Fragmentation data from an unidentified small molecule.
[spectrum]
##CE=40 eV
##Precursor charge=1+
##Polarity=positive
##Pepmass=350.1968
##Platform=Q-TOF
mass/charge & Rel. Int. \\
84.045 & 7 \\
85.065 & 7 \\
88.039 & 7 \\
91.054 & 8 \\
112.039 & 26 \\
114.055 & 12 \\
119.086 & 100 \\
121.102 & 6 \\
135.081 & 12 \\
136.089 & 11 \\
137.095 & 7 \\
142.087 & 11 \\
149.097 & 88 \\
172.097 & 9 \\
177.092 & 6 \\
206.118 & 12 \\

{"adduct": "[M+H]+", "formula": "C19H27NO5", "smiles": "Cc1cc(C)c(OCC(=O)N(CCC(=O)O)C2CCOCC2)c(C)c1"}
